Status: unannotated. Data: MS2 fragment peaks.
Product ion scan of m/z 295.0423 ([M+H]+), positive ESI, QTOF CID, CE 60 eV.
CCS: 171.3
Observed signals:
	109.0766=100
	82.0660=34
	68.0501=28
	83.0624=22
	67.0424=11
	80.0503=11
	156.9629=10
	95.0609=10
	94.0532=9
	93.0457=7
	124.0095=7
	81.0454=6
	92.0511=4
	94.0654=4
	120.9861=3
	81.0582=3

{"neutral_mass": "294.0342", "precursor_ion": "C12H12ClN4OS+", "fragments": "156.9629 C5H2ClN2S+; 124.0095 C5H4N2S+; 109.0766 C6H9N2+; 95.0609 C5H7N2+; 94.0532 C5H6N2+; 92.0511 C6H6N+; 81.0454 C4H5N2+; 80.0503 C5H6N+", "formula": "C12H11ClN4OS", "rdbe": "9", "groups": "thiophene; pyrazole; aryl chloride", "smiles": "CC(c1cnn(C)c1)c1nc(-c2ccsc2Cl)no1"}
